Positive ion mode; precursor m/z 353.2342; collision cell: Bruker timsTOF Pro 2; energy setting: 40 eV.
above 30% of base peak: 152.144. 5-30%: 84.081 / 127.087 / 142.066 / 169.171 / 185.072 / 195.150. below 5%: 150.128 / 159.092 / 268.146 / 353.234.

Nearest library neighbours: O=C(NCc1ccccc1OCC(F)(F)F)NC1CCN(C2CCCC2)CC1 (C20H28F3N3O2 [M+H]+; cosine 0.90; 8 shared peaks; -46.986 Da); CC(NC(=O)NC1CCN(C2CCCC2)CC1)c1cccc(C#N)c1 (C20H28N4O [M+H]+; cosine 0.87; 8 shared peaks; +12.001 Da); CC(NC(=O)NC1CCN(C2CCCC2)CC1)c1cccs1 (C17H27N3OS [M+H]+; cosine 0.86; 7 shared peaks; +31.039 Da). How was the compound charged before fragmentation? [M+H]+. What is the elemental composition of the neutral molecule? C21H28N4O. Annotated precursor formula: C21H29N4O+. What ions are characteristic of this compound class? 84.081 = tetrahydropyridinium (piperidine type). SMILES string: O=C(NCc1ccc2ncccc2c1)NC1CCN(C2CCCC2)CC1. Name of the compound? 1-(1-cyclopentylpiperidin-4-yl)-3-[(quinolin-6-yl)methyl]urea.
